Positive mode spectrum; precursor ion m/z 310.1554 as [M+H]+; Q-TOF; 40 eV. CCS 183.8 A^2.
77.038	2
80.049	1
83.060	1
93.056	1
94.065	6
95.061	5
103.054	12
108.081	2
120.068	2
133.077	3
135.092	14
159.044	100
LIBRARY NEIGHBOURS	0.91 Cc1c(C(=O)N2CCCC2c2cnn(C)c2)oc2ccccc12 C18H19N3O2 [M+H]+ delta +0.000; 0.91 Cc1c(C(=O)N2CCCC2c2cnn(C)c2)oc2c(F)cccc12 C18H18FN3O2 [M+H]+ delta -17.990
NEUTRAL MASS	309.1477
CANDIDATE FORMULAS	C9H21FN7O2P (+0.9 ppm), C18H19N3O2 (+1.3 ppm), C15H23ClF3N (+3.3 ppm), C8H20FN9OS (-4.6 ppm), C13H19F4N3O (+5.5 ppm); 27 CHNOPSFCl formulas within 10 ppm
FORMULA	C18H19N3O2
FRAGMENTS	159.044 C10H7O2+, 135.092 C8H11N2+, 133.077 C8H9N2+, 103.054 C8H7+, 95.061 C5H7N2+, 94.065 C6H8N+
GROUPS	amide, benzene ring, pyrrolidine, furan, pyrazole
SMILES	Cc1ccc2oc(C(=O)N3CCCC3c3cnn(C)c3)cc2c1
